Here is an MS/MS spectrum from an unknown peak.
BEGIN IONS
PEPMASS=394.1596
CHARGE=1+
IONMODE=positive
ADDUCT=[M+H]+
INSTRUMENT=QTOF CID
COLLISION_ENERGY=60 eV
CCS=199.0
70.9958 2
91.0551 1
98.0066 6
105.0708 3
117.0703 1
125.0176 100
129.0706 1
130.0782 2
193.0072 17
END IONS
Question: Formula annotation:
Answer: C22H23N3O2S
Question: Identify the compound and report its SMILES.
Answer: Cc1ccccc1C1CC(N(C(=O)c2cnc3scc(C)n3c2=O)C2CC2)C1
Question: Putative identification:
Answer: N-cyclopropyl-3-methyl-N-[3-(2-methylphenyl)cyclobutyl]-5-oxo-5H-[1,3]thiazolo[3,2-a]pyrimidine-6-carboxamide
